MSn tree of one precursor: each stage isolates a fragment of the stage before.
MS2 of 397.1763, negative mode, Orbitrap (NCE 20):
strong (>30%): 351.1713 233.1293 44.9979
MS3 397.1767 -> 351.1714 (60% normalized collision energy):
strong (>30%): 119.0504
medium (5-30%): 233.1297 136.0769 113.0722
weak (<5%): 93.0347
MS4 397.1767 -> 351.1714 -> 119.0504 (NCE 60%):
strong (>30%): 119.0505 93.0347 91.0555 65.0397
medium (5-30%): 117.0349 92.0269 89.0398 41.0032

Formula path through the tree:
C22H25N2O5- -(CH2O2)-> C21H23N2O3- -(C13H16N2O2)-> C8H7O-
ADDUCT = [M+HCOO]-
FORMULA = C21H24N2O3
SMILES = CC(NC(=O)C1CCCN1C(=O)Cc1ccccc1)c1cccc(O)c1
